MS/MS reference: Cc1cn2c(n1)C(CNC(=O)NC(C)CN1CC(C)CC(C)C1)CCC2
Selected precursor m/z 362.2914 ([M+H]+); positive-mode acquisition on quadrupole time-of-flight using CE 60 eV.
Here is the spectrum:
strong (>30%): 136.0997 135.0921 192.1137 149.1079
medium (5-30%): 154.1596 197.1649 113.0713 166.1341 95.0603
weak (<5%): 121.0762 133.0756 134.0835 108.0680 109.0756
Collision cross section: 193.0
